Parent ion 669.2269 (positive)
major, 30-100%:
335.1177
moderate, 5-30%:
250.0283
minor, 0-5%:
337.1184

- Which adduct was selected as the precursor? [2M+H]+
- If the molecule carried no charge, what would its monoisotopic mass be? 334.1100
- Empirical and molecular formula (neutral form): C15H18N4O3S
- Can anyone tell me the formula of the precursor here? C30H37N8O6S2+
- Peak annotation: 250.0283 C10H8N3O3S+
- What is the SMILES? O=C(c1cccc(NS(=O)(=O)c2cn[nH]c2)c1)N1CCCCC1
- Instrument: Bruker timsTOF Pro 2
- CE: 40 eV
- CCS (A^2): 243.7
